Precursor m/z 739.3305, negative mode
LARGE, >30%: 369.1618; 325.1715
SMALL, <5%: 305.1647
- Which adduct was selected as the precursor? [2M-H]-
- exact_mass_neutral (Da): 370.1693
- Give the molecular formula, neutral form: C21H23FN2O3
- Write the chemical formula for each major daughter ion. 369.1618 C21H22FN2O3-
- Instrument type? Bruker timsTOF Pro 2
- Which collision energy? 20 eV
- CCS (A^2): 267.2
